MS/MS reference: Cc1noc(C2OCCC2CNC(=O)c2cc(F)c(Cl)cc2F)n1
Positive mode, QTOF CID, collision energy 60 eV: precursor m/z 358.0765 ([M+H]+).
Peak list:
dominant (30-100%): [83.050 [C5H7O+] 146.981 [C6H2ClF2+] 174.977 [C7H2ClF2O+]]
minor (0-5%): [96.984 112.012]
CCS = 176.0
